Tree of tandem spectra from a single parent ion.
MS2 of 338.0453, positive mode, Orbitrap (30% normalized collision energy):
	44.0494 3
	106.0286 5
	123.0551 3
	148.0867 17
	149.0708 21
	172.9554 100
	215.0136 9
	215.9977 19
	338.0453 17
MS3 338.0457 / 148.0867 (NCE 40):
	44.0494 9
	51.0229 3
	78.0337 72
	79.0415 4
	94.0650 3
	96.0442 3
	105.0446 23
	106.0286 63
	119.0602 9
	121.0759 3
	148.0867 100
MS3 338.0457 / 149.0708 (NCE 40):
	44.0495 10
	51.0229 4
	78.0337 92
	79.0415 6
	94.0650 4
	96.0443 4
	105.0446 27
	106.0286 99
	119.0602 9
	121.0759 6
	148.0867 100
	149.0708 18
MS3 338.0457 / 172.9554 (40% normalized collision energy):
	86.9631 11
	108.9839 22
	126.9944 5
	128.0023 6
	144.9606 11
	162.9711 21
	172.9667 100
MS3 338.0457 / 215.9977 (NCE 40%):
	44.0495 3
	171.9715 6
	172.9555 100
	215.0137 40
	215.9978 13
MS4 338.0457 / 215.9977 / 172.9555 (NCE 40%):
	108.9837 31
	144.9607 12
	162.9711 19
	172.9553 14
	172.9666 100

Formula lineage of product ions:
C15H14Cl2N3O2+, minus C7H4Cl2O2 gives C8H10N3+
C15H14Cl2N3O2+, minus C7H5Cl2NO gives C8H9N2O+
C15H14Cl2N3O2+, minus C8H11N3O gives C7H3Cl2O+
C15H14Cl2N3O2+, minus C6H6N2O gives C9H8Cl2NO+, minus C2H5N gives C7H3Cl2O+
Adduct: [M+H]+
Formula: C15H13Cl2N3O2
Smiles: O=C(NCCNC(=O)c1ccc(Cl)c(Cl)c1)c1ccncc1
Name: N-{2-[(3,4-dichlorobenzoyl)amino]ethyl}isonicotinamide
